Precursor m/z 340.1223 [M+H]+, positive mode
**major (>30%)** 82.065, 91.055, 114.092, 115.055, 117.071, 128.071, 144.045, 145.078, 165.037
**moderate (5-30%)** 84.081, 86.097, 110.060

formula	C16H21NO5S
diagnostic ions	91.055 = benzyl/tropylium
smiles	CC1(C)CN(S(=O)(=O)c2ccc(C3CC3)cc2)C(C(=O)O)CO1
instrument	Bruker timsTOF Pro 2
collision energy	40 eV
ccs	172.7
